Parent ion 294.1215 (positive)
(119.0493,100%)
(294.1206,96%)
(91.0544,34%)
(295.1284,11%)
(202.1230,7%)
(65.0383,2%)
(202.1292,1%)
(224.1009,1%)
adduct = [M+Na]+
candidate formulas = C7H19ClFN7O (-0.3 ppm), C15H17N3O2 (+0.7 ppm), C10H20F3N3S (-2.7 ppm), C7H21N5O4S (+3.2 ppm), C10H23FNO4P (-9.6 ppm); 20 CHNOPSFCl formulas within 10 ppm
formula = C15H17N3O2
fragments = 202.1230 C13H16NO+, 119.0493 C8H7O+, 91.0544 C7H7+
smiles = c1(C)ccc(C(=O)N2CCCCC2c2ncon2)cc1
instrument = Bruker timsTOF Pro 2
collision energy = 20/40/60 eV combined
ccs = 173.0
